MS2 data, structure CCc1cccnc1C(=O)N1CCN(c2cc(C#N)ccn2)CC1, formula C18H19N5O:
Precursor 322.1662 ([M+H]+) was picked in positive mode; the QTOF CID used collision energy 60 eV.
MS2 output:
m/z (Th)   height     annotation
106.066    999        C7H8N+
78.035     313        C5H4N+
77.040     178        C6H5+
79.055     108
80.050     37         C5H6N+
CCS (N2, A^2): 174.5
